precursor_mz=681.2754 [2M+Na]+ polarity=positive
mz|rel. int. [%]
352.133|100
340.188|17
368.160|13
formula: C19H20FNO3
instrument: Bruker timsTOF Pro 2
collision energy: 20 eV
ccs: 262.2
